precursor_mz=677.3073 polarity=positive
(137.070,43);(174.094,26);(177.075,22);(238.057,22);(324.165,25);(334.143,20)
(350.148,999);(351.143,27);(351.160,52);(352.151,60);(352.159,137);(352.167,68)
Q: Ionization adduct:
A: [2M+Na]+
Q: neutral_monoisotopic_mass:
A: 327.1583
Q: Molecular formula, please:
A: C18H21N3O3
Q: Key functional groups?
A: carboxylic acid, amide, benzene ring, pyrazole
Q: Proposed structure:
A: CCn1ncc(C(=O)N2CCC(CC(=O)O)c3ccccc32)c1C
Q: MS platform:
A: Bruker timsTOF Pro 2
Q: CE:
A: 60 eV
Q: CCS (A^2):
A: 252.4
